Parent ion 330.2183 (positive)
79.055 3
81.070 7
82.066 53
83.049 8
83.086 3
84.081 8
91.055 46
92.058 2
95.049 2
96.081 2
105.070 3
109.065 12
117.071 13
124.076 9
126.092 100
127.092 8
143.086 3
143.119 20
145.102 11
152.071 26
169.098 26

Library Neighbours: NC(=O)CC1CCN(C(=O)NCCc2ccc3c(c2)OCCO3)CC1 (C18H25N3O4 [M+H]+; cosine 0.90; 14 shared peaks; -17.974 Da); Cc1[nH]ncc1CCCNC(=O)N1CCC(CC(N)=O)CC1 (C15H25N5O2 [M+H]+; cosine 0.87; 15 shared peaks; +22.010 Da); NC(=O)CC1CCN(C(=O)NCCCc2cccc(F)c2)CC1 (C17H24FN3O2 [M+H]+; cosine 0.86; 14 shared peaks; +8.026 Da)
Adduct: [M+H]+
Formula: C19H27N3O2
Precursor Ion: C19H28N3O2+
Fragments: 126.092 C7H12NO+, 91.055 C7H7+, 82.066 C5H8N+
Diagnostic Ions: 91.055 = benzyl/tropylium, 84.081 = tetrahydropyridinium (piperidine type)
Groups: amide; urea; benzene ring; piperidine
Smiles: c1ccc(CC(NC(=O)N2CCC(CC(N)=O)CC2)C2CC2)cc1
Instrument: Bruker timsTOF Pro 2
Collision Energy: 40 eV
Ccs: 178.2
